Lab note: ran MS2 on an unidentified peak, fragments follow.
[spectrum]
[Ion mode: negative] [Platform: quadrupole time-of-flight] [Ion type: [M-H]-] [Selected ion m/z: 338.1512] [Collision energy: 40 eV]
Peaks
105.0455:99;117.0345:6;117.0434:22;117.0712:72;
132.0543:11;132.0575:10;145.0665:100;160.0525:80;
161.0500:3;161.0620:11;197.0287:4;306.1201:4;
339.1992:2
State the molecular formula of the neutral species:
C19H21N3O3
Total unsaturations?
11
What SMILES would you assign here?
c1c[nH]c(C2CC(OC)CN2C(=O)c2oc3ccccc3c2CC)n1
